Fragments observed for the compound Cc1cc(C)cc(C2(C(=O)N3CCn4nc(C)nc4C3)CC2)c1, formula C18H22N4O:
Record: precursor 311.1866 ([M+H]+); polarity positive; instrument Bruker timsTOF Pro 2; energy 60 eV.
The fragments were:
91.0551 / 25% = C7H7+; 103.0549 / 10% = C8H7+; 105.0706 / 76% = C8H9+; 115.0552 / 55% = C9H7+; 117.0707 / 23% = C9H9+; 119.0865 / 20% = C9H11+; 127.0549 / 11% = C10H7+; 128.0630 / 42% = C10H8+; 129.0706 / 69% = C10H9+; 130.0784 / 100% = C10H10+; 143.0856 / 13% = C11H11+; 145.1017 / 24% = C11H13+
CCS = 171.5
